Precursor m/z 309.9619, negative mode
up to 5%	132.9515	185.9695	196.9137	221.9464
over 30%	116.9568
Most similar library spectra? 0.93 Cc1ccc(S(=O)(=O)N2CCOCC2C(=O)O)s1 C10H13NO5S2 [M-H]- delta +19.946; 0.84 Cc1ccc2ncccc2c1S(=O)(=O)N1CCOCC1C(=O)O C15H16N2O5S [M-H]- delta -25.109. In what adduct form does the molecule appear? [M-H]-. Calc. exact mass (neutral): 310.9689. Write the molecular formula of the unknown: C9H10ClNO5S2. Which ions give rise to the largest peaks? 116.9568 C4H2ClS-. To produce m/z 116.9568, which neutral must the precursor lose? C5H7NO5S. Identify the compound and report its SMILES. O=C(O)C1COCCN1S(=O)(=O)c1sccc1Cl. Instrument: Bruker timsTOF Pro 2. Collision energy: 40 eV. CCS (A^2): 157.5.
